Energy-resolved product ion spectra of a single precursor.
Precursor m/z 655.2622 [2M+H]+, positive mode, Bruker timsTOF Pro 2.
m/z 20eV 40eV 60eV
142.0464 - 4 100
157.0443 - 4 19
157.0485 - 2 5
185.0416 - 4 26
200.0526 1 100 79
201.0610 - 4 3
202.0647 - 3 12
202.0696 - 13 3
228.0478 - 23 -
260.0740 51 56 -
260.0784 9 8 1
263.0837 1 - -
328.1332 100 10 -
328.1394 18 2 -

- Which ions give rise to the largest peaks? 142.0464 C7H6F2N+
- Formula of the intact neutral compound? C16H19F2NO4
- SMILES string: COC(=O)C(NC(=O)COC1CCCC1)c1cc(F)ccc1F
